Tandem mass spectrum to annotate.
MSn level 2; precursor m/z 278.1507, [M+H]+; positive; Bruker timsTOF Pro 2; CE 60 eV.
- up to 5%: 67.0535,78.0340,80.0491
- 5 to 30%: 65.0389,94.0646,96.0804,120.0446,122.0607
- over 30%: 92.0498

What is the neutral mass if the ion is [M+H]+? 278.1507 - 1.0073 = 277.1434 Da.
Elemental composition C14H19N3O3 (+2.8 ppm, RDBE 7), picked from 12 formulas within 10 ppm.
Going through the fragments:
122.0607 C7H8NO+, loss of C7H12N2O2
120.0446 C7H6NO+, loss of C7H14N2O2
96.0804 C6H10N+, loss of C8H10N2O3
94.0646 C6H8N+, loss of C8H12N2O3
92.0498 C6H6N+, loss of C8H14N2O3
80.0491 C5H6N+, loss of C9H14N2O3
65.0389 C5H5+, loss of C9H15N3O3
Assign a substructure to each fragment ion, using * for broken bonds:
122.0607 *C(=O)c1ccc(C)nc1
120.0446 *C(=O)c1ccc(C)nc1
94.0646 *c1ccc(C)nc1
92.0498 *c1ccc(C)nc1
Structure: Cc1ccc(C(=O)N2CCCC(O)(CC(N)=O)C2)cn1 (C14H19N3O3).
